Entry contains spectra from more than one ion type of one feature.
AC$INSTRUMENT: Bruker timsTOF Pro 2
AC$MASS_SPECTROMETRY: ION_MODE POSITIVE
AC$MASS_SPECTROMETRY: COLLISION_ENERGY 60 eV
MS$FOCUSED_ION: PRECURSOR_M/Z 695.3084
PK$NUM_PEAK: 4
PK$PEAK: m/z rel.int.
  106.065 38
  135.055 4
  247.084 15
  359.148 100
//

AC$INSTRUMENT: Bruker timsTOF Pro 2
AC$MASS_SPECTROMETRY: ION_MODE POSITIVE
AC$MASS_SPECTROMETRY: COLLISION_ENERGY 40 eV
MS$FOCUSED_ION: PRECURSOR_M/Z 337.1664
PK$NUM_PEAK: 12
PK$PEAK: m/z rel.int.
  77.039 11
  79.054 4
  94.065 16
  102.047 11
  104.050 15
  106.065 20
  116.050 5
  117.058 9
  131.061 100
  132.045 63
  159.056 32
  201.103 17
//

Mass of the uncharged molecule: 336.1596 from 695.3084 as [2M+Na]+; 336.1591 from 337.1664 as [M+H]+.
Formula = C19H20N4O2
Fragments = from the [M+H]+ precursor, 201.103 C12H13N2O+, 159.056 C9H7N2O+, 132.045 C8H6NO+, 131.061 C8H7N2+, 106.065 C7H8N+
Smiles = C(CC)c1nc(C(NC(=O)Nc2ccccc2)c2ccccc2)no1
Name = 3-phenyl-1-[phenyl(5-propyl-1,2,4-oxadiazol-3-yl)methyl]urea
